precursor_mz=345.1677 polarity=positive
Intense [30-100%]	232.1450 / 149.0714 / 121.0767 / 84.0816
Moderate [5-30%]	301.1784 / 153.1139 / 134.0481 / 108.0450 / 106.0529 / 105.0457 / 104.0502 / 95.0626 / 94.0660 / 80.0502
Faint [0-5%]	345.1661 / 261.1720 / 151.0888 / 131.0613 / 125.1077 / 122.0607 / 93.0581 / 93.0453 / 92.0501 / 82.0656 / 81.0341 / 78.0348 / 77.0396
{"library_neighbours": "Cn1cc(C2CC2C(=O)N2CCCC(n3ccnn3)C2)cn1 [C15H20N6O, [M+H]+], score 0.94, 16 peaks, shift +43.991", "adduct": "[M+H]+", "formula": "C16H20N6O3", "fragments": "301.1784 C15H21N6O+, 232.1450 C13H18N3O+, 153.1139 C7H13N4+, 149.0714 C8H9N2O+, 121.0767 C7H9N2+, 94.0660 C6H8N+, 84.0816 C5H10N+, 80.0502 C5H6N+", "neutral_losses": "CO2 (carbon dioxide) to 301.1784", "diagnostic_ions": "84.0816 = tetrahydropyridinium (piperidine type)", "smiles": "Cn1cc(C2CC2C(=O)N2CCCC(n3cc(C(=O)O)nn3)C2)cn1", "instrument": "Bruker timsTOF Pro 2", "collision_energy": "20/40/60 eV combined", "ccs": "178.8"}
